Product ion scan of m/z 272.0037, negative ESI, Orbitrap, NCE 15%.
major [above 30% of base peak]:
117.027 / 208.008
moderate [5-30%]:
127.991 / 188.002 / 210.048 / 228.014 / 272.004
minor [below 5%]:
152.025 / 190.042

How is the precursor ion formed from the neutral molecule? [M-H]-. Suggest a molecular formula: C10H6ClF2N3O2. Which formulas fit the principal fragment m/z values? 228.014 C9H5ClF2N3-; 208.008 C9H4ClFN3-; 117.027 C4H3F2N2-. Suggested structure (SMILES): O=C(O)c1cnn(-c2ncccc2Cl)c1C(F)F.
